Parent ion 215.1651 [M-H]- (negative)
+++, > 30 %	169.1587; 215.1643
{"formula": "C12H24O3", "precursor_ion": "C12H23O3-", "class": "Organic acids and derivatives > Hydroxy acids and derivatives", "np_class": "Fatty acids / Fatty Acids and Conjugates / Hydroxy fatty acids", "smiles": "O=C(O)CCCCCCCCCCCO", "name": "12-Hydroxydodecanoic acid", "reported_from": "Pinus radiata", "instrument": "Orbitrap ID-X", "collision_energy": "NCE 45"}
